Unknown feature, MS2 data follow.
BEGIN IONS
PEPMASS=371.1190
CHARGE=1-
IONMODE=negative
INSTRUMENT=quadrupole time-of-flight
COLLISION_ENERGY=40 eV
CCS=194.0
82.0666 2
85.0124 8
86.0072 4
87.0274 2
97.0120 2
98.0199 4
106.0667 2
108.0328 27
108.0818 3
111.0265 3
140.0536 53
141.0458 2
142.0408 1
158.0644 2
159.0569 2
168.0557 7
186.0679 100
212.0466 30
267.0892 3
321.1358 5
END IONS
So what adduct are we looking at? [M-H]-. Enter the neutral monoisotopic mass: 372.1256. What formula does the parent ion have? C18H19N4O3S-. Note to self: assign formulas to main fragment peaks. 212.0466 C11H6N3O2-, 186.0679 C10H8N3O-, 140.0536 C7H10NS-. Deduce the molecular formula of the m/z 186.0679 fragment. C10H8N3O-. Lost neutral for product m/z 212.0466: C7H13NOS. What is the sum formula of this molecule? C18H20N4O3S. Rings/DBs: 11. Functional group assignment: urea; pyridine. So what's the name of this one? 9-oxo-N-[6-(pyridin-3-yloxy)pyridin-3-yl]-9lambda4-thia-3-azabicyclo[4.2.1]nonane-3-carboxamide. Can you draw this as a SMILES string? O=C(Nc1ccc(Oc2cccnc2)nc1)N1CCC2CCC(C1)S2=O.
